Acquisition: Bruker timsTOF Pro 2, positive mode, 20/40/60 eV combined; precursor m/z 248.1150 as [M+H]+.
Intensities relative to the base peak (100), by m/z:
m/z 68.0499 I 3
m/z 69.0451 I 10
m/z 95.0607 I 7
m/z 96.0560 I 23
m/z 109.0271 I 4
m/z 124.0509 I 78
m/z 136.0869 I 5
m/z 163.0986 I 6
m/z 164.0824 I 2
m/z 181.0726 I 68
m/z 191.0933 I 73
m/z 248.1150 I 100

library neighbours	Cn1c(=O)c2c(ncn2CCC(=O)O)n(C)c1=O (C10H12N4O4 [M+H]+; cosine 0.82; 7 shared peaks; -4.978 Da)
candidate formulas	C6H16F3N5S (-0.5 ppm), C11H13N5O2 (+3.2 ppm), C6H14ClN9 (+6.7 ppm), C6H13F4N5O (+8.5 ppm); 10 CHNOPSFCl formulas within 10 ppm
formula	C11H13N5O2
fragments	191.0933 C9H11N4O+; 181.0726 C7H9N4O2+; 163.0986 C8H11N4+
rdbe	8
smiles	Cn1c(=O)c2c(ncn2CCCC#N)n(C)c1=O
name	4-(1,3-dimethyl-2,6-dioxo-2,3,6,7-tetrahydro-1H-purin-7-yl)butanenitrile
